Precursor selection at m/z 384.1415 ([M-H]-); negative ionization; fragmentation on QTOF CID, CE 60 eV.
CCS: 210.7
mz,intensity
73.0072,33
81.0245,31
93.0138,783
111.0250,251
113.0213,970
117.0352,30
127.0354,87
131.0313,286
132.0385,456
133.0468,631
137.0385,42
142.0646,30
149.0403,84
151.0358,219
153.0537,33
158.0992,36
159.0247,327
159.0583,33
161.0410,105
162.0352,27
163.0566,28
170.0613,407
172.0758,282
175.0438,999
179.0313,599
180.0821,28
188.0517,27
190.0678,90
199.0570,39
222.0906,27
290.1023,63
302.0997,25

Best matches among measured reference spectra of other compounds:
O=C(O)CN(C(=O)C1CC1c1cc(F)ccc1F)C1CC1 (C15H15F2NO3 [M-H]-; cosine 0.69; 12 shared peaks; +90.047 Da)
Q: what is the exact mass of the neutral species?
385.1489
Which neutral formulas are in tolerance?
C22H21F2NO3 (-0.5 ppm), C10H25ClN9O3P (-4.9 ppm), C15H24N5O5P (-7.1 ppm), C18H25F2N3S2 (+7.7 ppm), C15H24ClN7OS (+9.4 ppm); 100 CHNOPSFCl formulas within 10 ppm
Proposed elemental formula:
C22H21F2NO3
Peak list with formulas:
175.0438 C10H6FNO-, 113.0213 C6H3F2-, 93.0138 C6H2F-
Moieties:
carboxylic acid; amide; benzene ring; piperidine; aryl fluoride
Molecular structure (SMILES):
O=C(C1CC1c1cc(F)ccc1F)N1CCC(C(=O)O)(c2ccccc2)CC1
